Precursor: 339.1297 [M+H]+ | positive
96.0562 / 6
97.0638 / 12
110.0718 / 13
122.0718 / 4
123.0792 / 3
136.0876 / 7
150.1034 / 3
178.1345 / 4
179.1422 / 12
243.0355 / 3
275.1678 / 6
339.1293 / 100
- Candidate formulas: C12H20F2N4O3S (0.0 ppm), C15H19FN4O2S (+3.4 ppm), C14H21ClF2N2O3 (+4.6 ppm); 70 CHNOPSFCl formulas within 10 ppm
- Chemical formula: C15H19FN4O2S
- 2D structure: O=S(=O)(Nc1cc(C2CCCCCC2)[nH]n1)c1cncc(F)c1
- Compound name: N-(5-cycloheptyl-1H-pyrazol-3-yl)-5-fluoropyridine-3-sulfonamide
- Instrument: Bruker timsTOF Pro 2
- CE: stepped 20/40/60 eV
- CCS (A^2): 184.1
